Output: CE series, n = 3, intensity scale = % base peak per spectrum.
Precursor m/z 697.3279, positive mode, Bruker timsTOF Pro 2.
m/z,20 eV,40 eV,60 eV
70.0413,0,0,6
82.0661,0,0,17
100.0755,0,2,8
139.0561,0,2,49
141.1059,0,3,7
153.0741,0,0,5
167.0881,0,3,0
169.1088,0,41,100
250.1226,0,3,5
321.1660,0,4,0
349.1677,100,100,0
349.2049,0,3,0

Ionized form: [2M+H]+
What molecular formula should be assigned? C17H21FN4O3
SMILES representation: COc1ccc(CCC(=O)N2CCC(O)(Cn3ccnn3)C2)cc1F
